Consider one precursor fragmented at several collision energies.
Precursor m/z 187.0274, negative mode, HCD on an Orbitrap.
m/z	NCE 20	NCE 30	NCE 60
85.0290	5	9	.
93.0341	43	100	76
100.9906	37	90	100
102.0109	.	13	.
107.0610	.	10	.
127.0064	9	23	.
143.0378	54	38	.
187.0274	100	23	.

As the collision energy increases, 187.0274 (C7H8ClN2O2-) gives way to 100.9906 (C3H2ClN2-) as the dominant ion.
1. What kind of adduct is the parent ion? [M-H]-
2. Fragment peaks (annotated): 143.0378 C6H8ClN2-, 127.0064 C5H4ClN2-, 107.0610 C6H7N2-, 100.9906 C3H2ClN2-
3. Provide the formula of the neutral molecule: C7H9ClN2O2
4. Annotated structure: C(=O)(O)C(C)(C)n1cc(Cl)cn1
